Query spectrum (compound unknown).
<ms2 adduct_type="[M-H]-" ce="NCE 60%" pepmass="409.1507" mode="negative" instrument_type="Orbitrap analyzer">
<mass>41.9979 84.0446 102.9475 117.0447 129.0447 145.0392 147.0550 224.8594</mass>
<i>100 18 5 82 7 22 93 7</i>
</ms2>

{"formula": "C21H22N4O5", "smiles": "O=C(CCCNC(=O)N1CC(=O)Nc2ccccc21)NCc1ccc2c(c1)OCO2"}
